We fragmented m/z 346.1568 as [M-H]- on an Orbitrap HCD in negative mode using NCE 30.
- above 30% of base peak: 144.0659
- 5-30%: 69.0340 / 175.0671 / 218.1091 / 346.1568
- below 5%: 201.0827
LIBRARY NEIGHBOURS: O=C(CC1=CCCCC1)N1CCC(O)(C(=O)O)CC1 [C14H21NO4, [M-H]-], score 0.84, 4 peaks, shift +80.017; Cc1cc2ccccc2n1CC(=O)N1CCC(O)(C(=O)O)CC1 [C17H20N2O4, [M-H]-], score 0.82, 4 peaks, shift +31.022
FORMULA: C18H22FN3O3
FRAGMENTS: 218.1091 C12H13FN3-; 201.0827 C12H10FN2-; 175.0671 C10H8FN2-; 144.0659 C6H10NO3-; 69.0340 C4H5O-
SMILES: Cc1c(C(C)NC(=O)C2(O)CCOCC2)cnn1-c1ccc(F)cc1
